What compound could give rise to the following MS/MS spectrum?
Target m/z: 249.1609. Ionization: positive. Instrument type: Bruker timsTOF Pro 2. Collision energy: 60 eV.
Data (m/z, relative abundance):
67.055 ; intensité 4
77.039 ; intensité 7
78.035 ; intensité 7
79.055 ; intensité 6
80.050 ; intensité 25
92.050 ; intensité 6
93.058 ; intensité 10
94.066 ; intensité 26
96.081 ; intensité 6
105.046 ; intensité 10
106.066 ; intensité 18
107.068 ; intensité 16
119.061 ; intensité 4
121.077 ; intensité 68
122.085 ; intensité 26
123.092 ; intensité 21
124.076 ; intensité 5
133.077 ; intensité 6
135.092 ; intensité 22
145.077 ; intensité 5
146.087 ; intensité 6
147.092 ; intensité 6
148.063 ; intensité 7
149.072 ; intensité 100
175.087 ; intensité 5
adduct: [M+H]+
formula: C14H20N2O2
groups: amide, methoxy, pyridine
smiles: COCC1(C(=O)Nc2ccc(C)nc2C)CCC1
